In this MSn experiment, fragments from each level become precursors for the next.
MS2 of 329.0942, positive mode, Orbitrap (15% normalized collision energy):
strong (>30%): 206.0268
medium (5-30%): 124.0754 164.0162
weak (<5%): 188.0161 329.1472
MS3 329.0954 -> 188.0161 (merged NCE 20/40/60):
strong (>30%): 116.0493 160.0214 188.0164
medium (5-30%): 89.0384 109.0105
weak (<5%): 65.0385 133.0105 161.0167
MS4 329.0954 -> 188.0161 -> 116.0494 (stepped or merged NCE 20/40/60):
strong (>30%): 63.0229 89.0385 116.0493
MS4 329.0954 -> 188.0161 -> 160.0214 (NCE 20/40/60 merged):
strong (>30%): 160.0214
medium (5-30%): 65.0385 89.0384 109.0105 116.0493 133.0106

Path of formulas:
C17H17N2O3S+ -(C7H11NO2)-> C10H6NOS+ -(C2OS)-> C8H6N+
C17H17N2O3S+ -(C7H11NO2)-> C10H6NOS+ -(CO)-> C9H6NS+
Adduct: [M+H]+
Formula: C17H16N2O3S
Smiles: COc1ccccc1NC(=O)CC1Sc2ccccc2NC1=O
